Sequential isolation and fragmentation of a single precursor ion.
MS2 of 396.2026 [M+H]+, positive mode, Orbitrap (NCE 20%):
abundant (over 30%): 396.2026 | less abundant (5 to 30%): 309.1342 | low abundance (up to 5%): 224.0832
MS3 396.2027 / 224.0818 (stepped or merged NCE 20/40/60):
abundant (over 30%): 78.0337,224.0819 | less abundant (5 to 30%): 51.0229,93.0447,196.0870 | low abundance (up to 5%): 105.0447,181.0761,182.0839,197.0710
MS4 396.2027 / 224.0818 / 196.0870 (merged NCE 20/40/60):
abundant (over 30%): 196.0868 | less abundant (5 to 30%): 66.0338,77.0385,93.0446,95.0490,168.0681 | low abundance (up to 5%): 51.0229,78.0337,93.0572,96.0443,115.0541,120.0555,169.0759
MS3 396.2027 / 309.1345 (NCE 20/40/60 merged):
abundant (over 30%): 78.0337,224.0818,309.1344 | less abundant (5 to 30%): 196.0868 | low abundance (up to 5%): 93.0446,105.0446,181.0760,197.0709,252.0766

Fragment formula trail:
C21H26N5O3+, minus C8H16N2O2 gives C13H10N3O+, minus CO gives C12H10N3+
C21H26N5O3+, minus C4H9NO gives C17H17N4O2+
1. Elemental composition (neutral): C21H25N5O3
2. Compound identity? N-[3-(MORPHOLIN-4-YL)PROPYL]-2-{2-OXO-3-PHENYL-1H,2H,3H-IMIDAZO[4,5-B]PYRIDIN-1-YL}ACETAMIDE
3. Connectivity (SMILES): O=C(Cn1c(=O)n(-c2ccccc2)c2ncccc21)NCCCN1CCOCC1
